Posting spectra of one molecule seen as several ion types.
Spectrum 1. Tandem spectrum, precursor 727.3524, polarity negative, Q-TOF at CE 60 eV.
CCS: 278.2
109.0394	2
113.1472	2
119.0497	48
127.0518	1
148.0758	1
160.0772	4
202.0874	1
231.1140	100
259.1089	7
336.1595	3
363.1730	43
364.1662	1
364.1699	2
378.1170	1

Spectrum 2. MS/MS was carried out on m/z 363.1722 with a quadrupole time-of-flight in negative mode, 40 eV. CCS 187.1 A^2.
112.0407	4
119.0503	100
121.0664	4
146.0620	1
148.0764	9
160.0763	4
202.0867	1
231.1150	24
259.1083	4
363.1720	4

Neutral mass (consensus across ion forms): 364.1798 from 727.3524 as [2M-H]-, 364.1795 from 363.1722 as [M-H]-
Q: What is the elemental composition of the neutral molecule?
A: C22H24N2O3
Q: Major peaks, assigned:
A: from the [2M-H]- precursor, 363.1730 C22H23N2O3-; 259.1089 C14H15N2O3-; 231.1140 C13H15N2O2-; 160.0772 C10H10NO-; 119.0497 C8H7O-
Q: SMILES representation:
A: Cc1ccc(CN2C(=O)CCC2C(=O)N2CCc3cc(O)ccc3C2)cc1
Q: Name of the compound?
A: 5-(6-hydroxy-1,2,3,4-tetrahydroisoquinoline-2-carbonyl)-1-[(4-methylphenyl)methyl]pyrrolidin-2-one
